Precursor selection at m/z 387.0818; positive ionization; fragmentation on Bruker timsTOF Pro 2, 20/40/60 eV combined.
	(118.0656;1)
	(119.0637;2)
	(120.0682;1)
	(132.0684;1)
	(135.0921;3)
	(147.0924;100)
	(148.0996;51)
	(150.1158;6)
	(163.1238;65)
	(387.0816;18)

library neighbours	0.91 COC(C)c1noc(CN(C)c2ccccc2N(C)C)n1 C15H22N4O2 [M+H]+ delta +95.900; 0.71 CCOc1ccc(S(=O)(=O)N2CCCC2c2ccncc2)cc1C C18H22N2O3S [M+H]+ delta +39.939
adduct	[M+H]+
formula	C18H19BrN4O
fragments	163.1238 C10H15N2+; 148.0996 C9H12N2+; 147.0924 C9H11N2+
smiles	CN(C)c1ccccc1N(C)Cc1nnc(-c2ccccc2Br)o1
